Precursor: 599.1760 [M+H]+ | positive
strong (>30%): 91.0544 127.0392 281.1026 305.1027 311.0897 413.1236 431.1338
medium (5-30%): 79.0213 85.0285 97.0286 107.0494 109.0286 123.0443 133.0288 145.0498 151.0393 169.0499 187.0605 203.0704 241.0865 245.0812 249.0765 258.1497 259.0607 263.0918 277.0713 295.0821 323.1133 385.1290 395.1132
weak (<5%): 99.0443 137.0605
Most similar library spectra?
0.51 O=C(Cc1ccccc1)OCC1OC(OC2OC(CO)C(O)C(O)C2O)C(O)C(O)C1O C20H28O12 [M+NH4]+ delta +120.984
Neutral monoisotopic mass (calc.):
598.1686
Formula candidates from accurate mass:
C30H30O13 (+0.1 ppm), C17H34ClF6N6O4PS (-0.9 ppm), C17H32F2N6O13S (-4.8 ppm); 442 CHNOPSFCl formulas within 5 ppm
Candidate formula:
C30H30O13
What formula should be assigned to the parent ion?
C30H31O13+
Q: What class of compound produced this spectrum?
Lipids and lipid-like molecules / Saccharolipids
What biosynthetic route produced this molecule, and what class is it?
Shikimates and Phenylpropanoids > Phenylethanoids (C6-C2) > Phenylethanoids
Structure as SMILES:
O=C1C=CC(O)(CC(=O)OCC2OC(OC(=O)CC3(O)C=CC(=O)C=C3)C(OC(=O)Cc3ccccc3)C(O)C2O)C=C1
Library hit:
Jacaglabroside b
In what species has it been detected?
Jacaranda glabra
Instrument:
Orbitrap ID-X
CE:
NCE 15
